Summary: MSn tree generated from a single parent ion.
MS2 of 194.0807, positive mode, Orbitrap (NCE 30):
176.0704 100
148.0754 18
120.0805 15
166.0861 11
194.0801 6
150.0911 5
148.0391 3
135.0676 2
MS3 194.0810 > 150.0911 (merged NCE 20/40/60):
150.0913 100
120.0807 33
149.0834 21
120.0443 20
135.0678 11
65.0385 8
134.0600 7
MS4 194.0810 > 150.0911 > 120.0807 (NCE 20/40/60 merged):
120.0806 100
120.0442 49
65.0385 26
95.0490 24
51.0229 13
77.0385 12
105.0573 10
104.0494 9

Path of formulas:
C10H12NO3+ -(CO2)-> C9H12NO+ -(CH2O)-> C8H10N+
1. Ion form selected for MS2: [M+H]+
2. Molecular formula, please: C10H11NO3
3. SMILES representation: C1CN(C)c2cccc(C(=O)O)c2O1
